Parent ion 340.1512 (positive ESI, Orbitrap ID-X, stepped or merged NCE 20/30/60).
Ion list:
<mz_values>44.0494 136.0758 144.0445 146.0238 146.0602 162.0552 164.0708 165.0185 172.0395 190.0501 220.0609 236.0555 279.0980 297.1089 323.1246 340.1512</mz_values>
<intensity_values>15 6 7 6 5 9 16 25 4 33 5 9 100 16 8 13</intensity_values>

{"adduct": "[M+H]+", "formula": "C15H21N3O6", "rdbe": "7", "groups": "amide, alcohol, benzene ring", "smiles": "O=C(NCCO)c1cc(C(=O)NCCO)cc(C(=O)NCCO)c1"}
